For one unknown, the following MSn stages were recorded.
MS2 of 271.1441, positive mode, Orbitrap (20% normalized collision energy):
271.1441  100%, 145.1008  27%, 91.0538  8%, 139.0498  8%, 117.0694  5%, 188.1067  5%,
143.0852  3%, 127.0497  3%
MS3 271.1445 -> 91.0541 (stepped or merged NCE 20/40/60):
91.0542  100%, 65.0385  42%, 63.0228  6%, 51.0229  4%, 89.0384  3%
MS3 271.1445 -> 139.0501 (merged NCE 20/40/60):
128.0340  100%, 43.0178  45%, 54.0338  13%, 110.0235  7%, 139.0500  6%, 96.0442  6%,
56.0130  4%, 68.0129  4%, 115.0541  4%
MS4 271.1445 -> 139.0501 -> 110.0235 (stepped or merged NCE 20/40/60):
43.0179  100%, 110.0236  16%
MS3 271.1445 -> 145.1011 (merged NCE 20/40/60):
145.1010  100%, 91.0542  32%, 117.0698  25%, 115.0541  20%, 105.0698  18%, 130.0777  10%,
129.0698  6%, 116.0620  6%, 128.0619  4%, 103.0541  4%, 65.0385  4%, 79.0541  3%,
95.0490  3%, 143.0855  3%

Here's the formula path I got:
C16H19N2O2+ -(C9H12N2O2)-> C7H7+
C16H19N2O2+ -(C10H12)-> C6H7N2O2+ -(CH3N)-> C5H4NO2+
C16H19N2O2+ -(C5H6N2O2)-> C11H13+
{"adduct": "[M+H]+", "formula": "C16H18N2O2", "smiles": "Cc1cc(C(=O)N2CCC(Cc3ccccc3)C2)no1"}
